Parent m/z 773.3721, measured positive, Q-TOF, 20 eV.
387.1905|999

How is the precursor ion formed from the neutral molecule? [2M+H]+. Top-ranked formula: C19H25F3N2O3.
